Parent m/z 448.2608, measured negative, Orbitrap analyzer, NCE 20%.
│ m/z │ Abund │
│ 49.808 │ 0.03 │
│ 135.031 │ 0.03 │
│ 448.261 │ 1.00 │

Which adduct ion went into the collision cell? [M-H]-. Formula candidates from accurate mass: C27H35N3O3 (+0.5 ppm), C20H41ClN5O2P (-1.3 ppm), C16H38ClF2N7O3 (-2.7 ppm), C20H32FN9O2 (+4.0 ppm), C27H38ClF2N (+4.4 ppm); 37 CHNOPSFCl formulas within 5 ppm. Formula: C27H35N3O3.
